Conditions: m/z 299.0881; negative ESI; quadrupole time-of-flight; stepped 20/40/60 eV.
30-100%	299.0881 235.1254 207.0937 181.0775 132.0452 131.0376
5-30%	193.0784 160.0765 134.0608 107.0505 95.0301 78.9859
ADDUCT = [M-H]-
FORMULA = C13H17FN2O3S
SMILES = O=C(CN1CCS(=O)(=O)CC1)NCc1ccccc1F
NAME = 2-(1,1-dioxo-1lambda6-thiomorpholin-4-yl)-N-[(2-fluorophenyl)methyl]acetamide
